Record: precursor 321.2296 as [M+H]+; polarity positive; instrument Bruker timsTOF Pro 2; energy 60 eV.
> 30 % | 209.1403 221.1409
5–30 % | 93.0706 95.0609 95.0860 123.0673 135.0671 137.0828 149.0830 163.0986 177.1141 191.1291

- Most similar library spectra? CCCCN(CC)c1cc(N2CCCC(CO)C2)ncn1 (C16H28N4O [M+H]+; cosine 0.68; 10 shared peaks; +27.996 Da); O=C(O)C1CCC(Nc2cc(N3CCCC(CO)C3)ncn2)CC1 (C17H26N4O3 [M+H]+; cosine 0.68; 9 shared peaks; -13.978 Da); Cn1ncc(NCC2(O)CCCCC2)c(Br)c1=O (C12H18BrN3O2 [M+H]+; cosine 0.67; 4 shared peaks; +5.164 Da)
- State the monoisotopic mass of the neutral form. 320.2212
- Which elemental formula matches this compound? C17H28N4O2
- Tentative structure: OC1(CNc2cc(N3CCCC(CO)C3)ncn2)CCCCC1
- Library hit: 1-[({6-[3-(hydroxymethyl)piperidin-1-yl]pyrimidin-4-yl}amino)methyl]cyclohexan-1-ol
